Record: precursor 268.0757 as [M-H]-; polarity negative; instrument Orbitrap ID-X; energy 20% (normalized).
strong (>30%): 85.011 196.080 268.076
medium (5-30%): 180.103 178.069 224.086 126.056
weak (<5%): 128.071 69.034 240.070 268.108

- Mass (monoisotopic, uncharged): 269.0834
- Formula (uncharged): C11H15N3O3S
- Give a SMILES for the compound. CCc1nnsc1C(=O)N1CCCC(C(=O)O)C1
